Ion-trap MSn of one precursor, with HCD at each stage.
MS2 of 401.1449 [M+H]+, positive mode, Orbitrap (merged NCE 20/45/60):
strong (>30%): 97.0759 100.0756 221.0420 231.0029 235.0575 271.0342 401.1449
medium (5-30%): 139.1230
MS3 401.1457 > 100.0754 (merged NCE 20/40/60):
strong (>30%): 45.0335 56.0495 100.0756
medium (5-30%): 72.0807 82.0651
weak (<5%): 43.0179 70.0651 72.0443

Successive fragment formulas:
C22H26ClN2OS+ -(C17H16ClNS)-> C5H10NO+
formula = C22H25ClN2OS
smiles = OCCN1CCN(CCC=C2c3ccccc3Sc3ccc(Cl)cc32)CC1
name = Zuclopenthixol
